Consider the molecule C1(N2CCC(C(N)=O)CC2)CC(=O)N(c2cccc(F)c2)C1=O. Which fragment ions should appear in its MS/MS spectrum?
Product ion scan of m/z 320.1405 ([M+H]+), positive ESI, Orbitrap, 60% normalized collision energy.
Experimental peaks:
tall (>30%)	55.054 [C4H7+], 82.065 [C5H8N+], 83.073 [C5H9N+], 93.057 [C6H7N+], 164.051 [C9H7FNO+], 192.046 [C10H7FNO2+], 221.072 [C11H10FN2O2+]
medium (5-30%)	56.049 [C3H6N+], 67.054 [C5H7+], 68.049 [C4H6N+], 94.065 [C6H8N+], 95.049 [C6H7O+], 110.060 [C6H8NO+], 110.096 [C7H12N+], 111.068 [C6H9NO+], 136.076 [C8H10NO+], 138.035 [C7H5FNO+], 138.091 [C8H12NO+], 179.062 [C9H8FN2O+], 181.097 [C9H13N2O2+]
